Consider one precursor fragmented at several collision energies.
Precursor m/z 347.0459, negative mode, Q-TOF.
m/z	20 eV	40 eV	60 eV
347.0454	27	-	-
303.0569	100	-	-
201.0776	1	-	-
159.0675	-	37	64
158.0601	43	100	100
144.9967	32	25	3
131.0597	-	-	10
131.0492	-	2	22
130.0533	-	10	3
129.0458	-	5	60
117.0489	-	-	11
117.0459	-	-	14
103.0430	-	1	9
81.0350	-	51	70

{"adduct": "[M-H]-", "fragments": "303.0569 C13H11N4O3S-; 159.0675 C8H7N4-; 144.9967 C5H5O3S-; 129.0458 C8H5N2-; 81.0350 C5H5O-", "formula": "C14H12N4O5S", "smiles": "Cc1oc(C(=O)O)cc1S(=O)(=O)Nc1ccc(-c2nnc[nH]2)cc1"}
